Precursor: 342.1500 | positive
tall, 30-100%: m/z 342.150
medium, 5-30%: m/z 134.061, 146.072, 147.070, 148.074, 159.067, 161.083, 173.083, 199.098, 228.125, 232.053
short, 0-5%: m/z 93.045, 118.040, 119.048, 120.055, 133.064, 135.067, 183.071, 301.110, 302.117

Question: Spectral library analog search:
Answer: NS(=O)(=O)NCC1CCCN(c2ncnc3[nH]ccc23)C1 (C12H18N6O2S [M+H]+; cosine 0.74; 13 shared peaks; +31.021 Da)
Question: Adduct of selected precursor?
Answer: [M+H]+
Question: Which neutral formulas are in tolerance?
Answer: C16H19N7S (+1.3 ppm), C15H23F4NOS (-2.7 ppm), C12H27N3O4S2 (-4.6 ppm), C12H21F2N3O6 (+8.4 ppm), C15H26F3NS2 (-9.2 ppm); 50 CHNOPSFCl formulas within 10 ppm
Question: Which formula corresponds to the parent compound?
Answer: C16H19N7S
Question: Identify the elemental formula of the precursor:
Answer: C16H20N7S+
Question: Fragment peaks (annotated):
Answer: 232.053 C9H8N6S+, 161.083 C8H9N4+, 148.074 C7H8N4+, 146.072 C8H8N3+, 119.048 C6H5N3+
Question: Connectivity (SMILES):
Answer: c1nc(Sc2nnc(C3CCNCC3)n2C2CC2)c2cc[nH]c2n1
Question: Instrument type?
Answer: Bruker timsTOF Pro 2
Question: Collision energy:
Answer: 20/40/60 eV combined
Question: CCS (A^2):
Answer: 183.6
